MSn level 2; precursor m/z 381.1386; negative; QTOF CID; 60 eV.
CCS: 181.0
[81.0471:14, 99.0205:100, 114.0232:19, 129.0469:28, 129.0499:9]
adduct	[M+HCOO]-
candidate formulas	C13H19F3N4O3 (-1.6 ppm), C21H21ClN2 (+3.2 ppm), C16H27ClFO2P (-5.1 ppm); 56 CHNOPSFCl formulas within 10 ppm
formula	C13H19F3N4O3
groups	amide; urea; trifluoromethyl
smiles	Cc1noc(C)c1C(C)NC(=O)NCC(=O)N(C)CC(F)(F)F
